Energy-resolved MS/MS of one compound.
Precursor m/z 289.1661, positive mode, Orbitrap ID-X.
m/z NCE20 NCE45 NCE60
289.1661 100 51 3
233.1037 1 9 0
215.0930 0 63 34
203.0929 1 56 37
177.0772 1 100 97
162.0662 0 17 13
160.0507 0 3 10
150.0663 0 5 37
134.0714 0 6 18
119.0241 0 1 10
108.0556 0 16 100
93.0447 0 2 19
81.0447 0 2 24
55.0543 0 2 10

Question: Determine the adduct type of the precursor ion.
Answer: [M+H]+
Question: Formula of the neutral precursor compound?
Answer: C15H20N4O2
Question: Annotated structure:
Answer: c1(C)nnc2ccc(C(=O)NC3CCOC(C)(C)C3)cn12
